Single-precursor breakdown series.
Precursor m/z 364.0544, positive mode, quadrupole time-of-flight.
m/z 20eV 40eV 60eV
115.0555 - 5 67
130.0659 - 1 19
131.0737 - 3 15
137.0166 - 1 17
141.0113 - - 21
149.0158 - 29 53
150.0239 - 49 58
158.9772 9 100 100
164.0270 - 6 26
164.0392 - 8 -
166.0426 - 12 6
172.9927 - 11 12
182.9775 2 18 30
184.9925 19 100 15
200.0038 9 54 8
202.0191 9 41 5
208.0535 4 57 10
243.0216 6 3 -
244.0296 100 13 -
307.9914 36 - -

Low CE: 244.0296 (C11H12Cl2NO+) most intense. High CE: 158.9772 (C7H5Cl2+) most intense.
adduct	[M+H]+
fragments	307.9914 C11H12Cl2NO3S+; 244.0296 C11H12Cl2NO+; 208.0535 C11H11ClNO+; 202.0191 C9H10Cl2N+; 200.0038 C9H8Cl2N+; 184.9925 C9H7Cl2+; 182.9775 C9H5Cl2+; 172.9927 C8H7Cl2+
formula	C15H19Cl2NO3S
smiles	CC(C)(C)S(=O)(=O)CC(=O)NC1CC1c1ccc(Cl)cc1Cl
name	N-[(1R,2S)-2-(2,4-dichlorophenyl)cyclopropyl]-2-(2-methylpropane-2-sulfonyl)acetamide
